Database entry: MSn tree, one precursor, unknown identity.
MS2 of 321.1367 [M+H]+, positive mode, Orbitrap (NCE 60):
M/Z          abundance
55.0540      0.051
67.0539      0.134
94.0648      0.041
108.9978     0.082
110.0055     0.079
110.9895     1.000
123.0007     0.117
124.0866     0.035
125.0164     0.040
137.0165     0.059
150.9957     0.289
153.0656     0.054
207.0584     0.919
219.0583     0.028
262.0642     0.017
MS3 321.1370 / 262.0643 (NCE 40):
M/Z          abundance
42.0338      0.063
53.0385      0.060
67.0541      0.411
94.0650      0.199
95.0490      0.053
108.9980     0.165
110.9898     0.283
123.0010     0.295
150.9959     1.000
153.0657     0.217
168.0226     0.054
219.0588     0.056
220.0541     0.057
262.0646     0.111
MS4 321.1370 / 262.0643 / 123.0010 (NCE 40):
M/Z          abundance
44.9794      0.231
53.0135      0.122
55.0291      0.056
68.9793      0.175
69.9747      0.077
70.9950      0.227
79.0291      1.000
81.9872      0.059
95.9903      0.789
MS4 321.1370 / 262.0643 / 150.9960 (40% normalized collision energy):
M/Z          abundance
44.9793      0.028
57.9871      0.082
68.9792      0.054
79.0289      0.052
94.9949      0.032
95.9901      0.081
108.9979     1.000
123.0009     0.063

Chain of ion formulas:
C15H21N4O2S+, minus C3H9N gives C12H12N3O2S+, minus C7H9NO2 gives C5H3N2S+
C15H21N4O2S+, minus C3H9N gives C12H12N3O2S+, minus C6H9NO gives C6H3N2OS+
- Based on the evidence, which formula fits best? C15H20N4O2S
- Deduced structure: CC(C)NC(=O)N1CCCC(c2nnc(-c3cccs3)o2)C1
